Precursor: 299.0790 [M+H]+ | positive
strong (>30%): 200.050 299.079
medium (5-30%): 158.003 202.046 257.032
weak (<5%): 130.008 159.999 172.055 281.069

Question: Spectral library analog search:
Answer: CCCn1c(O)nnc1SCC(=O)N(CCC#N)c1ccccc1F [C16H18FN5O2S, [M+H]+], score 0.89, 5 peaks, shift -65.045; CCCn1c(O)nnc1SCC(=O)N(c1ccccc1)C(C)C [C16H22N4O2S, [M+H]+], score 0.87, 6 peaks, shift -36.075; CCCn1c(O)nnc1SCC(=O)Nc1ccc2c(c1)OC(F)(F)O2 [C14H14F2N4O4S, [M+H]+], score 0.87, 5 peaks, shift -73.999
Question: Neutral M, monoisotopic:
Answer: 298.0711
Question: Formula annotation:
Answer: C9H13F3N4O2S
Question: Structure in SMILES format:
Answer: CCCn1c(SCC(=O)NCC(F)(F)F)n[nH]c1=O
Question: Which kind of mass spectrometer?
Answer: Bruker timsTOF Pro 2
Question: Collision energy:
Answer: 20 eV
Question: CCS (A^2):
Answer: 162.1
